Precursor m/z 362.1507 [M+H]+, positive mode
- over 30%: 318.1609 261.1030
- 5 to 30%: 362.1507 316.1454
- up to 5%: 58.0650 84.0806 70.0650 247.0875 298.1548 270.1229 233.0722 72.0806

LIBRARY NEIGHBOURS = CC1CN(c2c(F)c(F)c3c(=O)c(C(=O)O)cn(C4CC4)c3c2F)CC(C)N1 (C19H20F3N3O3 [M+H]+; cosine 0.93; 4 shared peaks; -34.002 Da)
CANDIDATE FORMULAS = C18H20FN3O4 (-1.0 ppm), C12H29FN3O2PS2 (+3.2 ppm), C11H17F2N9O3 (+3.3 ppm), C11H25F2N5O2S2 (+4.6 ppm); 41 CHNOPSFCl formulas within 5 ppm
FORMULA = C18H20FN3O4
PRECURSOR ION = C18H21FN3O4+
RDBE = 10
NAME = Levofloxacin
SMILES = CC1COc2c(N3CCN(C)CC3)c(F)cc3c(=O)c(C(=O)O)cn1c23
REPORTED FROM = Streptomyces hygroscopicus
INSTRUMENT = Orbitrap ID-X
COLLISION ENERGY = 30% (normalized)
